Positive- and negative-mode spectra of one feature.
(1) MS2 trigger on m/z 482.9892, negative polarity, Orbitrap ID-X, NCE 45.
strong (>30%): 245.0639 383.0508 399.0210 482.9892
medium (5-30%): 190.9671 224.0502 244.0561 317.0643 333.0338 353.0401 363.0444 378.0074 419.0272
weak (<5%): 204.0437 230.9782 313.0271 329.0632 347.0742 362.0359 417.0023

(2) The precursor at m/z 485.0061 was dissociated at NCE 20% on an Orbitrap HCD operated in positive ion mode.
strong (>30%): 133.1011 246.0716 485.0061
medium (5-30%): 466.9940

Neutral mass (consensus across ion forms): 483.9965 from 482.9892 as [M-H]-; 483.9988 from 485.0061 as [M+H]+
Formula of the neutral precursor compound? C19H12Cl2F2N4O3S. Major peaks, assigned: from the [M+H]+ precursor, 466.9940 C19H11Cl2F2N4O2S+. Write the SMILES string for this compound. Nc1ncc(C#Cc2c(F)ccc(NS(=O)(=O)c3cc(Cl)cc(CO)c3Cl)c2F)cn1. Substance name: GCN2-IN-6.
